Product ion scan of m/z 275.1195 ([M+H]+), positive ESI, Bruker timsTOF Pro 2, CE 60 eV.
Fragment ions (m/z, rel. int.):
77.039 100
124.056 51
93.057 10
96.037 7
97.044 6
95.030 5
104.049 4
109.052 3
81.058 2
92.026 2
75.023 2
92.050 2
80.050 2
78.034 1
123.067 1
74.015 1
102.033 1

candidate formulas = C16H19O2P (-0.2 ppm), C15H15FN2O2 (+1.7 ppm), C9H21Cl2FN4 (-1.8 ppm), C7H19FN4O4S (+4.1 ppm), C10H15F5N2O (+6.5 ppm); 25 CHNOPSFCl formulas within 10 ppm
formula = C15H15FN2O2
fragments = 124.056 C7H7FN+; 93.057 C6H7N+; 77.039 C6H5+
diagnostic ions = 77.039 = phenyl
smiles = COc1ccc(NC(=O)CNc2ccccc2F)cc1
